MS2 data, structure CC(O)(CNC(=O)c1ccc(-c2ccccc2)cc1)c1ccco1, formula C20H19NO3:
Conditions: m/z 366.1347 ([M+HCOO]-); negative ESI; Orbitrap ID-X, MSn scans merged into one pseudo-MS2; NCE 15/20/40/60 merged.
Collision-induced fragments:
# +++ [>30%]
252.103 [C16H14NO2-]	320.129 [C20H18NO3-]
# ++ [5-30%]
44.998	98.025 [C4H4NO2-]	70.030 [C3H4NO-]	67.019 [C4H3O-]
# + [<5%]
41.998 [CNO-]	210.092 [C14H12NO-]
